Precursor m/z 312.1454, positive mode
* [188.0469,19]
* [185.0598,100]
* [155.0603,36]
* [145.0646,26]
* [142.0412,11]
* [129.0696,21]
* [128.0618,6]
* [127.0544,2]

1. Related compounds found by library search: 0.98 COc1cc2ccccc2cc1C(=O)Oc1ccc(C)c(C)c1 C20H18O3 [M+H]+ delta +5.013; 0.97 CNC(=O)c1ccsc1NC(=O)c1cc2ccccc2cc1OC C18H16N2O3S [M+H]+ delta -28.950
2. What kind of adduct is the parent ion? [M+H]+
3. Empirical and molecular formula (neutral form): C16H17N5O2
4. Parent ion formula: C16H18N5O2+
5. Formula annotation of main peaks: 185.0598 C12H9O2+, 145.0646 C10H9O+, 142.0412 C10H6O+, 129.0696 C10H9+, 128.0618 C10H8+
6. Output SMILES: CCCn1nnc(NC(=O)c2cc3ccccc3cc2OC)n1
7. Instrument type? Orbitrap ID-X
8. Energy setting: NCE 60%
